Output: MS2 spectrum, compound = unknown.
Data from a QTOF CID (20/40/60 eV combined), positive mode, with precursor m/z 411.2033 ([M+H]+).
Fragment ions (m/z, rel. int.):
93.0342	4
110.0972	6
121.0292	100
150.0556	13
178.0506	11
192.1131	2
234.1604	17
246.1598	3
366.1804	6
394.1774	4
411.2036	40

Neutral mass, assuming [M+H]+: 411.2033 - 1.0073 = 410.1960 Da.
There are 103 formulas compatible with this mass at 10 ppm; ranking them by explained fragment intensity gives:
C15H26N10O2S -0.2 ppm, 100%
C19H27FN4O5 -1.3 ppm, 100%
C22H26N4O4 +1.5 ppm, 100%
C20H31N2O5P -2.5 ppm, 100%
Parsimony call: C22H26N4O4 (+1.5 ppm, RDBE 12) beats C15H26N10O2S, which covers the fragments equally but needs more heteroatom kinds.
Observed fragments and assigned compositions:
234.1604 C13H20N3O+, loss of C9H7NO3
178.0506 C9H8NO3+, loss of C13H19N3O
150.0556 C8H8NO2+, loss of C14H19N3O2
121.0292 C7H5O2+, loss of C15H22N4O2
110.0972 C7H12N+, loss of C15H15N3O4
Fragment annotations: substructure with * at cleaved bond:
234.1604 *N1CC2CCCC2(c2nc(CC3CC3)no2)C1
178.0506 *C(=O)c1ccccc1OCC(N)=O
150.0556 *c1ccccc1OCC(N)=O
121.0292 *Oc1ccccc1C(*)=O
Record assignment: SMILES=NC(=O)COc1ccccc1C(=O)N1CC2CCCC2(c2nc(CC3CC3)no2)C1; formula=C22H26N4O4
